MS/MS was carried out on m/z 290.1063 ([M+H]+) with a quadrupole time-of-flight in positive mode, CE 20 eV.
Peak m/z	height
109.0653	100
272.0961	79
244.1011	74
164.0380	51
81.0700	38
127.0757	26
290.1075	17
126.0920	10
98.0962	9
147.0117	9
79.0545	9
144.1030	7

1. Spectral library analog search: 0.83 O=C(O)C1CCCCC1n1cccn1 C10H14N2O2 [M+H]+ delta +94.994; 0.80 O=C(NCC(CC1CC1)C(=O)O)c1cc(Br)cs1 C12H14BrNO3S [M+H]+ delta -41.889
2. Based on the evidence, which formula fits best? C12H19NO5S
3. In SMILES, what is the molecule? C(NC(=O)C1CCCS1(=O)=O)C(CC1CC1)C(=O)O
